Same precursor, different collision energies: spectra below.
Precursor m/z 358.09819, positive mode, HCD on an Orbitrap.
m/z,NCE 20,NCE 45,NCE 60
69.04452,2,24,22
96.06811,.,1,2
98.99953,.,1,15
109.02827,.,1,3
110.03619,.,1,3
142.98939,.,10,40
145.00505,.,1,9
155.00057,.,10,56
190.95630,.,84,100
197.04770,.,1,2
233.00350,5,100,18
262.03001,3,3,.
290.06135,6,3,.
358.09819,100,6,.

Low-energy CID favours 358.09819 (C15H21ClN3O3S+), whereas high-energy CID favours 190.95630 (C6H4ClO3S+).
ADDUCT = [M+H]+
FRAGMENTS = 233.00350 C9H10ClO3S+; 190.95630 C6H4ClO3S+; 98.99953 C5H4Cl+; 69.04452 C3H5N2+
FORMULA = C15H20ClN3O3S
SMILES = c1(Cl)ccc(S(=O)(=O)NCCCn2ccnc2)cc1OCCC
